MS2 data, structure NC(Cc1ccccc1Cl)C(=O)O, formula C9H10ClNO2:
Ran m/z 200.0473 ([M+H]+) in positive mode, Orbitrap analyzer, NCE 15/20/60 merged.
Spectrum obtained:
[91.054,186]
[117.057,32]
[118.065,294]
[119.073,362]
[154.042,1000]
[200.047,163]
